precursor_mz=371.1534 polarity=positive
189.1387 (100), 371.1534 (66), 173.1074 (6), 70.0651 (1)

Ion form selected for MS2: [M+H]+
Mass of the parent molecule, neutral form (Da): 370.1463
State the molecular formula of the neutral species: C19H22N4O2S
Which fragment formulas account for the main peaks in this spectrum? 189.1387 C12H17N2+; 173.1074 C11H13N2+
Which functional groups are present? tertiary amine; aniline nitrogen; sulfonamide; benzene ring; piperazine
Q: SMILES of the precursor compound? Cc1ccccc1N1CCN(CC2=NS(=O)(=O)c3ccccc3N2)CC1
Instrument: Orbitrap ID-X
Energy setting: NCE 20
